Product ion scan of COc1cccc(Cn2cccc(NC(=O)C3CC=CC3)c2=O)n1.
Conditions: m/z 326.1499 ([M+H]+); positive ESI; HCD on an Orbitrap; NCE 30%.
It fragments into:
67.0541 = 18, 140.0706 = 26, 232.1082 = 100, 308.1396 = 7
